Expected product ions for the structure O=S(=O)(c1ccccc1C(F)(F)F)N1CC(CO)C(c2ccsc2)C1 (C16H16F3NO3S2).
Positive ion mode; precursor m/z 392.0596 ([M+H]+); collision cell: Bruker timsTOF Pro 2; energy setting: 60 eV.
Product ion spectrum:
Product m/z	Height
79.0544	3
91.0544	4
97.0109	30
102.0337	5
103.0544	5
104.0611	4
105.0703	3
110.0189	4
111.0263	3
115.0544	12
123.0264	10
134.0186	9
135.0258	5
136.0243	3
137.0422	7
145.0263	100
147.0278	3
149.0296	3
149.0425	3
150.0371	3
Collision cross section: 177.1
